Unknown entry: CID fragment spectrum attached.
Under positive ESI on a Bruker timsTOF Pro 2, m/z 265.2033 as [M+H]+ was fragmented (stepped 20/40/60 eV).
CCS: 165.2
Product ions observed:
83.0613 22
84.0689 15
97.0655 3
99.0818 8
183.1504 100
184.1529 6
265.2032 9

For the [M+H]+ case the neutral comes to 265.2033 - 1.0073 = 264.1960 Da.
At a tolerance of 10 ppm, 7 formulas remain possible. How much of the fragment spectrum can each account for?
C11H25FN4O2 -0.5 ppm, 15%
C12H29N2O2P -2.4 ppm, 15%
C14H24N4O +3.8 ppm, 96%
C7H21FN10 +9.7 ppm, 24%
Only C14H24N4O explains m/z 183.1504, assigning it to C10H19N2O+; C7H21FN10 does not.
C14H24N4O was retained as the molecular formula: +3.8 ppm, RDBE 5, best fragment agreement.
Fragments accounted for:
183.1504 C10H19N2O+, loss of C4H6N2
99.0818 C6H11O+, loss of C8H14N4
84.0689 C4H8N2+, loss of C10H17N2O
83.0613 C4H7N2+, loss of C10H18N2O
Substructure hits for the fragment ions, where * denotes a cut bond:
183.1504 *C1CNCCN1CC1CCOCC1
99.0818 *CC1CCOCC1
84.0689 *C1CNCCN1*
83.0613 *c1nccn1C
The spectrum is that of 2-(1-methyl-1H-imidazol-2-yl)-1-[(oxan-4-yl)methyl]piperazine, C14H24N4O, SMILES Cn1ccnc1C1CNCCN1CC1CCOCC1.
